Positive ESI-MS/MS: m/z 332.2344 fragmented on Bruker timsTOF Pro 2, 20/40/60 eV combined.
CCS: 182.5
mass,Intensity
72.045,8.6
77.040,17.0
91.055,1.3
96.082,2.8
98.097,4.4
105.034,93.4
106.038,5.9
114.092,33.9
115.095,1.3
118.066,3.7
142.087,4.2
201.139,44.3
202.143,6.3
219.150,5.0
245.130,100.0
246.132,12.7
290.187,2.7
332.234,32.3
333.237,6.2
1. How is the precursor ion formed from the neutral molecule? [M+H]+
2. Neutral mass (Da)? 331.2260
3. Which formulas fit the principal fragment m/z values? 245.130 C14H17N2O2+, 201.139 C13H17N2+, 105.034 C7H5O+
4. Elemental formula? C19H29N3O2
5. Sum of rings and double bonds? 7
6. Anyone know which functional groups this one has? amide, urea, benzene ring, piperidine
7. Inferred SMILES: CCN(C(=O)N1CCCC(CNC(=O)c2ccccc2)C1)C(C)C
